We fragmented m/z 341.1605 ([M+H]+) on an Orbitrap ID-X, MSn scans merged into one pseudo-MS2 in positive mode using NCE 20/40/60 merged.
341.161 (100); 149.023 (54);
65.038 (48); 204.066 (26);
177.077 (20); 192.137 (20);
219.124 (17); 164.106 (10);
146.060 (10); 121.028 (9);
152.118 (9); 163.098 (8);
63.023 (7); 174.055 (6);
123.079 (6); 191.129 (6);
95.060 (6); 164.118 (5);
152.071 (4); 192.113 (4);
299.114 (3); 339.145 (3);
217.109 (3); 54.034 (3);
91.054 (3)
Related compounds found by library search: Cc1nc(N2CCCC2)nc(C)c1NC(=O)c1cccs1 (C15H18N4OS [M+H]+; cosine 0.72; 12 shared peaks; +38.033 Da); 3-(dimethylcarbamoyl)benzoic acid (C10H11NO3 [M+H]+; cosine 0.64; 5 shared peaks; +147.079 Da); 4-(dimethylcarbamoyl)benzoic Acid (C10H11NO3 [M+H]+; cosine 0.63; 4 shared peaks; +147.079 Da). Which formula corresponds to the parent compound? C18H20N4O3. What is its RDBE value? 11. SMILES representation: c1(C)nc(N2CCCC2)nc(C)c1NC(=O)c1ccc2c(c1)OCO2.
